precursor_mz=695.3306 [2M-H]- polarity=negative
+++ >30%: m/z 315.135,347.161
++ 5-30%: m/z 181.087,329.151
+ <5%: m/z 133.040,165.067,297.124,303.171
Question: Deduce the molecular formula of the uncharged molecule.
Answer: C18H24N2O5
Question: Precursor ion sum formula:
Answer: C36H47N4O10-
Question: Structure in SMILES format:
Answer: O=C(Nc1ccc(NC(=O)CC2(C(=O)O)CCCCCC2)cc1)OC
Question: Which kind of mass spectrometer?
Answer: Bruker timsTOF Pro 2
Question: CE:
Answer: 40 eV
Question: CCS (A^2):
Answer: 263.5
